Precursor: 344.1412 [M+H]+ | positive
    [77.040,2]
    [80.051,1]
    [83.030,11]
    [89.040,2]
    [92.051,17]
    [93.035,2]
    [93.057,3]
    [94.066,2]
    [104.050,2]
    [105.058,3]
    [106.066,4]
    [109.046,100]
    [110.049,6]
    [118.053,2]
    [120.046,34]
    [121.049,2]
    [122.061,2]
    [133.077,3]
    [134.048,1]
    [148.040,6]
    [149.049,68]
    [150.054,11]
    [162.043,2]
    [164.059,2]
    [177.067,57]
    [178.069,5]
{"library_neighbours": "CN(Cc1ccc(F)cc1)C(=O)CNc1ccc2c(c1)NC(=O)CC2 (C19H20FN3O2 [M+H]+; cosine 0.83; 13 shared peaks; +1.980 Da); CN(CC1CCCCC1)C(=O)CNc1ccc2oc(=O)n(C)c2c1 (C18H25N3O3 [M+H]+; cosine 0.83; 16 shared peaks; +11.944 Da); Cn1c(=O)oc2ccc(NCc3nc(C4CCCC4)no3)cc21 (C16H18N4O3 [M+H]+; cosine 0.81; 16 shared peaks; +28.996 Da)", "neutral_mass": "343.1332", "candidate_formulas": "C19H22NO3P (+0.6 ppm), C18H18FN3O3 (+2.1 ppm), C11H21N9S2 (-6.4 ppm), C16H26NO3PS (-9.3 ppm); 60 CHNOPSFCl formulas within 10 ppm", "formula": "C18H18FN3O3", "fragments": "109.046 C7H6F+", "groups": "amide, aniline nitrogen, benzene ring, aryl fluoride", "smiles": "CN(Cc1ccc(F)cc1)C(=O)CNc1ccc2oc(=O)n(C)c2c1", "instrument": "Bruker timsTOF Pro 2", "collision_energy": "60 eV", "ccs": "185.5"}
